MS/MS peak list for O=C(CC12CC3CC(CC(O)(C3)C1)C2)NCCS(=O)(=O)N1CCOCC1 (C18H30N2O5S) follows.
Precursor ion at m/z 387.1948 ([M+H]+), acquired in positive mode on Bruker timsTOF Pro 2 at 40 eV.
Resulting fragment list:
88.0764:48 (C4H10NO+)
93.0704:13 (C7H9+)
107.0858:9 (C8H11+)
133.1017:12 (C10H13+)
147.1176:16 (C11H15+)
150.0226:51 (C4H8NO3S+)
151.1125:100 (C10H15O+)
165.1280:10 (C11H17O+)
195.0806:17
236.1654:9 (C14H22NO2+)
282.1168:37 (C14H20NO3S+)
300.1272:73 (C14H22NO4S+)
